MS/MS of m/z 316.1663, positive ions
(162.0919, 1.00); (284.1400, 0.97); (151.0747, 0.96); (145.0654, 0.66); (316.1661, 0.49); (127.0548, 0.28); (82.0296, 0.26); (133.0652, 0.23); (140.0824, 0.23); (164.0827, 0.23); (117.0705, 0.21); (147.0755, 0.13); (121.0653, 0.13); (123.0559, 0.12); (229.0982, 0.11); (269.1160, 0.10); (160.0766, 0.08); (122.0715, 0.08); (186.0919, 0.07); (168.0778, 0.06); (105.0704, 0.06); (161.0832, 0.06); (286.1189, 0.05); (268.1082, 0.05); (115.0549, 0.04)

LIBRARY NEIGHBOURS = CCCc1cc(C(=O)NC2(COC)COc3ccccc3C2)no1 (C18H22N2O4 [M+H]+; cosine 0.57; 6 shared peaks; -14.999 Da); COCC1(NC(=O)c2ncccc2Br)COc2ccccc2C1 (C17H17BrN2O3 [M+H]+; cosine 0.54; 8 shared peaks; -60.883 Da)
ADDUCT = [M+H]+
FORMULA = C17H21N3O3
PRECURSOR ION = C17H22N3O3+
FRAGMENTS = 284.1400 C16H18N3O2+; 162.0919 C10H12NO+; 145.0654 C10H9O+
GROUPS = phenol; methoxy; benzene ring; pyrimidine
SMILES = COCc1nc(OC)cc(N2CCc3ccc(O)cc3CC2)n1
INSTRUMENT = Bruker timsTOF Pro 2
COLLISION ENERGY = 40 eV
CCS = 173.5
